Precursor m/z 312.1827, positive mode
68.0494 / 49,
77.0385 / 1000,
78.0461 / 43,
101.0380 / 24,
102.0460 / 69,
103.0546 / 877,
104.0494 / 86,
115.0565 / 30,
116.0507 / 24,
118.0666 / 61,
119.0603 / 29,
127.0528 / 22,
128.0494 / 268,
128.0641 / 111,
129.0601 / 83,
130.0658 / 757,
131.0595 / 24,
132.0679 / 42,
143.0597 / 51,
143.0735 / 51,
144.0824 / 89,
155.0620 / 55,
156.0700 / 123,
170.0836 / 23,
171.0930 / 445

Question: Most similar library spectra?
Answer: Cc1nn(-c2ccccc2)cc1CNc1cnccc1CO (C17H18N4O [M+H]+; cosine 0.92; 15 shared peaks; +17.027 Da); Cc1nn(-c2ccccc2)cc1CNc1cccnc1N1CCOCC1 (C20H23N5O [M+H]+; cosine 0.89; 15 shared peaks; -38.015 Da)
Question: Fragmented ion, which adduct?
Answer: [M+H]+
Question: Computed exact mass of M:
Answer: 311.1746
Question: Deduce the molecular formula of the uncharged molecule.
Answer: C17H21N5O
Question: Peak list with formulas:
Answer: 171.0930 C11H11N2+; 128.0494 C9H6N+; 77.0385 C6H5+
Question: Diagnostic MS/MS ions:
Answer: 77.0385 = phenyl
Question: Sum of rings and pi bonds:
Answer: 10
Question: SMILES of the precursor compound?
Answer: Cc1nn(-c2ccccc2)cc1CNc1nnc(C(C)(C)C)o1
Question: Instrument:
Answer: Bruker timsTOF Pro 2
Question: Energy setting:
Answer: 60 eV
Question: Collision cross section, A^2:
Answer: 182.7
